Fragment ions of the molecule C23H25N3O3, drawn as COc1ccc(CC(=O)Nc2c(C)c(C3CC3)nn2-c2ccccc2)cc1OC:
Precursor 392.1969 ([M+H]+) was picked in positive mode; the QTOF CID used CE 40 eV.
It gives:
major (>30%): 214.135
moderate (5-30%): 130.066,151.076,240.114
minor (<5%): 118.065,120.081,132.069,147.092,173.096,197.108,392.197
